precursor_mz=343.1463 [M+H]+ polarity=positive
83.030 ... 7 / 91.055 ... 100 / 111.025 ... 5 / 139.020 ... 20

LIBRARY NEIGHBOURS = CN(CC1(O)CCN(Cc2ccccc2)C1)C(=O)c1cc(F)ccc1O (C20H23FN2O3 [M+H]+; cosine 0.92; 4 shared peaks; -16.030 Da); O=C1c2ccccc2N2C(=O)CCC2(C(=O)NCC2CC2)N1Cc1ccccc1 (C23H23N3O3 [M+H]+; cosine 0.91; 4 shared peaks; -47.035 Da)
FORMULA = C19H19FN2O3
FRAGMENTS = 139.020 C7H4FO2+; 111.025 C6H4FO+; 83.030 C5H4F+
RDBE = 11
NAME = N-[(1-benzyl-5-oxopyrrolidin-3-yl)methyl]-4-fluoro-2-hydroxybenzamide
SMILES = O=C(NCC1CC(=O)N(Cc2ccccc2)C1)c1ccc(F)cc1O
INSTRUMENT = Bruker timsTOF Pro 2
COLLISION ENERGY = 60 eV
CCS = 175.8
